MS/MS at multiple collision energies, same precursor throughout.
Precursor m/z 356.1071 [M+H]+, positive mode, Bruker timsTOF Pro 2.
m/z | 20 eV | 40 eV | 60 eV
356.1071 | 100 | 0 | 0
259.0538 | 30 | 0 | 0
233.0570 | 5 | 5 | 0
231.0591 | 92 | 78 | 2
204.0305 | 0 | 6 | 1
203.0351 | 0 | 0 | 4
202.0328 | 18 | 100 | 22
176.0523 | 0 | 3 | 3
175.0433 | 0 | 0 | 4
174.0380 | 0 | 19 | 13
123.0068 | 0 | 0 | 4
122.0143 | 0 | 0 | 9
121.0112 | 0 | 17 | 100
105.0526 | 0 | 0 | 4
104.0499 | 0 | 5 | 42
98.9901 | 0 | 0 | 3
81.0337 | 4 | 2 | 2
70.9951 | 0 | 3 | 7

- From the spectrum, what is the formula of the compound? C18H17N3O3S
- What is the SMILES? Cc1nc(-c2ccccc2)sc1C(=O)NCC(=O)NCc1ccco1
